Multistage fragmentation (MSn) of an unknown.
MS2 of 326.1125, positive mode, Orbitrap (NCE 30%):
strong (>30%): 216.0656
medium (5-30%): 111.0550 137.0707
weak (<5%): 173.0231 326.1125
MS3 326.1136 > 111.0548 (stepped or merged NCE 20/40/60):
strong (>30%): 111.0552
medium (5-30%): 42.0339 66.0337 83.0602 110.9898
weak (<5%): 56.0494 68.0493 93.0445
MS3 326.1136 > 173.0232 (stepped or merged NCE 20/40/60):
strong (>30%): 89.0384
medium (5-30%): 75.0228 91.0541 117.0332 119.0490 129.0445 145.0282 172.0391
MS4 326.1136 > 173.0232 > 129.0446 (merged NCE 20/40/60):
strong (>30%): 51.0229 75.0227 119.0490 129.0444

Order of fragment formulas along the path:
C17H16N3O4+ -(C12H9NO3)-> C5H7N2O+
C17H16N3O4+ -(C7H11N3O)-> C10H5O3+
1. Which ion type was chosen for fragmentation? [M+H]+
2. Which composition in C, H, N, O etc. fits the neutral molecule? C17H15N3O4
3. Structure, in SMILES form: c1c(C(=O)NCCn2nc(C)ccc2=O)oc2ccccc2c1=O
